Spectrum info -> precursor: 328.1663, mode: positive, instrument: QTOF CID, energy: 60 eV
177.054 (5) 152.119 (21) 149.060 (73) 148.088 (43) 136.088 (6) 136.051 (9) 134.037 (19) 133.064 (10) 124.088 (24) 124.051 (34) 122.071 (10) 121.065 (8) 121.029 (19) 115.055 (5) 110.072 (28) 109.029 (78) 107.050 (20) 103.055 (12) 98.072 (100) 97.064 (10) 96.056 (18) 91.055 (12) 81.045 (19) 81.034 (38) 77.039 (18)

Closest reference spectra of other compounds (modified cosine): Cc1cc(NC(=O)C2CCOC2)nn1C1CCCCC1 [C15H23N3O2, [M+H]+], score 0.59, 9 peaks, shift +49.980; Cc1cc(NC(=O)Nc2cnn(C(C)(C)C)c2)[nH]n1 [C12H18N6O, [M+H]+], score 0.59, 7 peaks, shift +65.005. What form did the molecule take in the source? [M+H]+. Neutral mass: 327.1583. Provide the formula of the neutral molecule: C18H21N3O3. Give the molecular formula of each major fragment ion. 149.060 C9H9O2+, 148.088 C8H10N3+, 124.088 C6H10N3+, 124.051 C5H6N3O+, 110.072 C5H8N3+, 109.029 C6H5O2+, 98.072 C4H8N3+, 81.034 C5H5O+. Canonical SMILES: Cc1cnn(CC2CC2)c1NC(=O)C1Oc2ccccc2OC1C.
